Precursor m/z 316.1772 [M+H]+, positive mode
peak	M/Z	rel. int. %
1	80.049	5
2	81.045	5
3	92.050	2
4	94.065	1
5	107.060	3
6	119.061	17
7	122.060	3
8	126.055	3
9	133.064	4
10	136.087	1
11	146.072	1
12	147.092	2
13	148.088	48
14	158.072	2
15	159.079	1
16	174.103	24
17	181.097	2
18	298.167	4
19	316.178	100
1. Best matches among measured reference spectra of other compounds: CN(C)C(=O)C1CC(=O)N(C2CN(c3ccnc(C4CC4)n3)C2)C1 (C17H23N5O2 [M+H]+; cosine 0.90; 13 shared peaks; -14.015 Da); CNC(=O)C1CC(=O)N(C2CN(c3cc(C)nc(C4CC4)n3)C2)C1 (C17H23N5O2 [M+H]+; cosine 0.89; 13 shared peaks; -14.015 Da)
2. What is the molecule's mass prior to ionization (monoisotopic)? 315.1695
3. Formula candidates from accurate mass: C16H21N5O2 (+1.3 ppm), C13H25ClF3N3 (+3.2 ppm), C11H21F4N5O (+5.4 ppm), C10H26ClN5O4 (+8.2 ppm), C14H20F3N5 (+9.0 ppm); 24 CHNOPSFCl formulas within 10 ppm
4. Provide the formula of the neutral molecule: C16H21N5O2
5. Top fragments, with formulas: 298.167 C16H20N5O+, 174.103 C10H12N3+, 148.088 C8H10N3+, 126.055 C6H8NO2+, 119.061 C7H7N2+, 107.060 C6H7N2+, 81.045 C4H5N2+, 80.049 C5H6N+
6. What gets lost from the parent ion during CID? H2O (water) to 298.167
7. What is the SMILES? CNC(=O)C1CC(=O)N(C2CN(c3ccnc(C4CC4)n3)C2)C1
8. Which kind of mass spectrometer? Bruker timsTOF Pro 2
9. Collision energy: stepped 20/40/60 eV
10. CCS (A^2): 178.7
